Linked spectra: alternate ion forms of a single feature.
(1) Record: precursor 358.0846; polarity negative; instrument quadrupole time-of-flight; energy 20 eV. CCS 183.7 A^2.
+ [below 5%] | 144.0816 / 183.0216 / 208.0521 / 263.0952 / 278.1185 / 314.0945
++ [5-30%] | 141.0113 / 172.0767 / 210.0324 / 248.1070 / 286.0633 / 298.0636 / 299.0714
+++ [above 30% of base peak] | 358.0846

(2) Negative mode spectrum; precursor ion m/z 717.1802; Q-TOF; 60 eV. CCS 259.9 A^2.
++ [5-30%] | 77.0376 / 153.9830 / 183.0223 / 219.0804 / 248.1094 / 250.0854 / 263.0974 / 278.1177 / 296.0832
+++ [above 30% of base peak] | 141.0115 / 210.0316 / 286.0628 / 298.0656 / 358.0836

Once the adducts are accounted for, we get 359.0919 from 358.0846 as [M-H]-; 359.0937 from 717.1802 as [2M-H]-.
Q: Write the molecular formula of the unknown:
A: C19H18ClNO4
Q: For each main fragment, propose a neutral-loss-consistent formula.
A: from the [2M-H]- precursor, 278.1177 C18H16NO2-, 248.1094 C17H14NO-, 210.0316 C10H9ClNO2-, 141.0115 C7H6ClO-
Q: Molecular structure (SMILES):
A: c1(C(=O)N2C(C(=O)O)CCC2c2ccccc2)ccc(Cl)c(OC)c1
Q: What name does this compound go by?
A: (5S)-1-(4-chloro-3-methoxybenzoyl)-5-phenylpyrrolidine-2-carboxylic acid
